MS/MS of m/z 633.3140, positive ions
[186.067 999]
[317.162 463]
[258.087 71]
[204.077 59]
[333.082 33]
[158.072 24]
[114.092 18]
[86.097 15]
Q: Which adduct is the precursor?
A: [2M+H]+
Q: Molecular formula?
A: C16H20N4O3
Q: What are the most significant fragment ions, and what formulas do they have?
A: 317.162 C16H21N4O3+; 258.087 C13H12N3O3+; 204.077 C10H10N3O2+; 186.067 C10H8N3O+
Q: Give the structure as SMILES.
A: c1(C(=O)OC(C)C(=O)NC(C)C)cccc(-c2n[nH]c(C)n2)c1
Q: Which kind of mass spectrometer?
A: Bruker timsTOF Pro 2
Q: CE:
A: 40 eV
Q: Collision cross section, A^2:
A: 246.7
